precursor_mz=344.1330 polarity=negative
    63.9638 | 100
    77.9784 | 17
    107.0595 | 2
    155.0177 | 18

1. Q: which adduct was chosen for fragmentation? [M-H]-
2. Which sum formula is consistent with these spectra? C19H23NO3S
3. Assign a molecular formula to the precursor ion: C19H22NO3S-
4. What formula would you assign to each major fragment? 155.0177 C7H7O2S-; 77.9784 CH2O2S-; 63.9638 O2S-
5. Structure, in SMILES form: CCC(C(=O)NCCS(=O)(=O)Cc1ccccc1)c1ccccc1
6. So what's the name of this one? 2-phenyl-N-(2-phenylmethanesulfonylethyl)butanamide
7. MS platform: Bruker timsTOF Pro 2
8. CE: 40 eV
9. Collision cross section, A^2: 182.0
